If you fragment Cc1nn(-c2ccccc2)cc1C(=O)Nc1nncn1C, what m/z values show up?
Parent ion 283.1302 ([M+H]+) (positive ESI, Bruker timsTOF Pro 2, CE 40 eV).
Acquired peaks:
peaks = [(185.071, 100), (157.076, 3), (145.050, 3), (144.045, 6), (142.053, 4), (130.067, 4), (129.070, 3), (128.063, 4), (125.046, 3), (116.050, 13), (89.038, 3), (77.039, 3)]
